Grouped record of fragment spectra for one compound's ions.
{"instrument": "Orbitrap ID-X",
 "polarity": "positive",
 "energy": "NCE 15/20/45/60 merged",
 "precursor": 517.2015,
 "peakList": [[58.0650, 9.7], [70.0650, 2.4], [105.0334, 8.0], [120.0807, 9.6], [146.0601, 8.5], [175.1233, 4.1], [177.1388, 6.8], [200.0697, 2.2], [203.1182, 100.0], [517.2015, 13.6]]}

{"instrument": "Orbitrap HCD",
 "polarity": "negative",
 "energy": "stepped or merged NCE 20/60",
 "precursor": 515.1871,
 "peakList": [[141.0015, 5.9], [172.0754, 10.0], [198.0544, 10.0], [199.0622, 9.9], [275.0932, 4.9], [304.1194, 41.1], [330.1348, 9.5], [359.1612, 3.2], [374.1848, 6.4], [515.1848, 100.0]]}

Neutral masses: 516.1942 from 517.2015 as [M+H]+, 516.1944 from 515.1871 as [M-H]-.
Q: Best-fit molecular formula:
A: C27H28N6O3S
Q: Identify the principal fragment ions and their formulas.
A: from the [M-H]- precursor, 359.1612 C20H19N6O-; 330.1348 C19H16N5O-; 304.1194 C17H14N5O-; 141.0015 C6H5O2S-
Q: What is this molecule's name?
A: bpr1j-097
Q: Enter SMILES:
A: CN1CCN(c2ccc(C(=O)Nc3cc(-c4cccc(NS(=O)(=O)c5ccccc5)c4)[nH]n3)cc2)CC1
